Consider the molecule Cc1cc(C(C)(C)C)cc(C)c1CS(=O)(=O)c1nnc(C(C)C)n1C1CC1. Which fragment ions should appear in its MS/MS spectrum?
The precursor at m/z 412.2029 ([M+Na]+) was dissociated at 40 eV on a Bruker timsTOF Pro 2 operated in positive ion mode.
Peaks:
- above 30% of base peak: 175.1488 [C13H19+]
- 5-30%: 133.1022; 160.1238 [C12H16+]
- below 5%: 121.1012 [C9H13+]; 135.1174; 147.1167 [C11H15+]; 160.1271
Collision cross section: 198.6
